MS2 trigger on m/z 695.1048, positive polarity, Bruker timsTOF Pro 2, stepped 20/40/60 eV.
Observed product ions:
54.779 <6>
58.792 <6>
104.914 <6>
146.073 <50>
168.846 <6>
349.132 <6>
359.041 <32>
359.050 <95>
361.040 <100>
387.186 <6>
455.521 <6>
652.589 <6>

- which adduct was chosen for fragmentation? [2M+Na]+
- Based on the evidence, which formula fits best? C14H17BrN4O
- Formula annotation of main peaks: 146.073 C8H8N3+
- Rings/DBs: 8
- Structure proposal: CN(Cc1nccn1C)C(C(N)=O)c1cccc(Br)c1
